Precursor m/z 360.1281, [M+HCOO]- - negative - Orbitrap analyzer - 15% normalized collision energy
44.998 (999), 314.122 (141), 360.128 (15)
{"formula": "C18H21NO2S", "fragments": "314.122 C18H20NO2S-", "smiles": "Cc1cccc(CC(=O)NCC2(O)CCCc3sccc32)c1"}
